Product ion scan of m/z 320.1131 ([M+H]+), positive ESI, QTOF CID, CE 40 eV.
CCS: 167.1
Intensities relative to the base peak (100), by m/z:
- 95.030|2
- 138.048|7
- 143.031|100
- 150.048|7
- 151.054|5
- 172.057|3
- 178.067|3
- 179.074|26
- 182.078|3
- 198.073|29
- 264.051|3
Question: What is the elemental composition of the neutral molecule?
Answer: C14H19F2NO3S
Question: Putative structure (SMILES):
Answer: CC1(C)CCN(Cc2c(F)ccc(O)c2F)CCS1(=O)=O
